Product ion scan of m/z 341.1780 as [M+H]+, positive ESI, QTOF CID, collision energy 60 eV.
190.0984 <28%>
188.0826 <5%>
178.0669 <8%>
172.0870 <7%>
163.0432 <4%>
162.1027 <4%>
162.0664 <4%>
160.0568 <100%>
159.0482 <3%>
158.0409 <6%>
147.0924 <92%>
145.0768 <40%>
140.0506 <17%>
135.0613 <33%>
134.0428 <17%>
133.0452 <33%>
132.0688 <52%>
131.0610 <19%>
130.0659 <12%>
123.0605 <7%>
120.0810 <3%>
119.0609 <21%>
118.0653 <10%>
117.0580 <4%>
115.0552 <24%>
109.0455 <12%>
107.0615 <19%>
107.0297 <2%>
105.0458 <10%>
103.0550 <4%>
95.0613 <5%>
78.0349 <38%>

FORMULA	C19H21FN4O
FRAGMENTS	190.0984 C10H12N3O+; 160.0568 C10H7FN+; 135.0613 C9H8F+; 133.0452 C9H6F+; 119.0609 C7H7N2+
RDBE	11
GROUPS	urea, benzene ring, pyridine, pyrrolidine, aryl fluoride
SMILES	O=C(NC1CCN(c2ccccn2)C1)N1CCc2cc(F)ccc2C1
NAME	6-fluoro-N-[1-(pyridin-2-yl)pyrrolidin-3-yl]-1,2,3,4-tetrahydroisoquinoline-2-carboxamide
